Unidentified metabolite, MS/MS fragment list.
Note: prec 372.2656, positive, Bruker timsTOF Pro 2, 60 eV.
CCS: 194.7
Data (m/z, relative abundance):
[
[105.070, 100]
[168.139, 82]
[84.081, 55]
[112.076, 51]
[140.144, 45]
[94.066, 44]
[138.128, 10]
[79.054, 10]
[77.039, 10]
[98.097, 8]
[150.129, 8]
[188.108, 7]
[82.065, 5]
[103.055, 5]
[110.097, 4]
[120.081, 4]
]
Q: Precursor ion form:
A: [M+H]+
Q: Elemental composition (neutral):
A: C22H33N3O2
Q: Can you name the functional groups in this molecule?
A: amide; lactam; tertiary amine; benzene ring; piperidine
Q: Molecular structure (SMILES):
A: CC(C)CN1CCC(C(=O)NCc2ccccc2CN2CCCC2=O)CC1
